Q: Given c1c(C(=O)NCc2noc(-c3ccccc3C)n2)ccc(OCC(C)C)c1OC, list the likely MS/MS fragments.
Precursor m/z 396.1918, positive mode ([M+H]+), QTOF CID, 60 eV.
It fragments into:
strong (>30%): 123.045 [C7H7O2+] 151.040 [C8H7O3+]
medium (5-30%): 77.039 [C6H5+] 93.034 [C6H5O+] 108.021
weak (<5%): 136.016
CCS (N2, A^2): 204.9
